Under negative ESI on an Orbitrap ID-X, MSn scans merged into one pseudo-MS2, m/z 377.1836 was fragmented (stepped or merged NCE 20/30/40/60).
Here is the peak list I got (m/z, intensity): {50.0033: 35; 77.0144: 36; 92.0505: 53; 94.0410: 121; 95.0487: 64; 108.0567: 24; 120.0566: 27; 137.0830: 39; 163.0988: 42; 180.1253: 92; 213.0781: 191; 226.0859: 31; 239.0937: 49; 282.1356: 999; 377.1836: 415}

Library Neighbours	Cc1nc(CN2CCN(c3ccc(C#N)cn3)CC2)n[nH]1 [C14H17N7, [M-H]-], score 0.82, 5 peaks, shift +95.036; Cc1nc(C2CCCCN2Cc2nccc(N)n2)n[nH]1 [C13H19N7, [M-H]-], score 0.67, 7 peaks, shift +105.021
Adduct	[M-H]-
Neutral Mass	378.1917
Candidate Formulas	C13H29F3N4O3S (-1.0 ppm), C19H22N8O (-2.1 ppm), C13H27ClF4N6 (-3.5 ppm); 32 CHNOPSFCl formulas within 5 ppm
Formula	C19H22N8O
Fragments	282.1356 C15H16N5O-; 213.0781 C11H9N4O-; 180.1253 C8H14N5-; 95.0487 C4H5N3-; 94.0410 C4H4N3-
Smiles	Cc1nc(CN2CCN(c3ccc(C(=O)Nc4ccccc4)nn3)CC2)n[nH]1
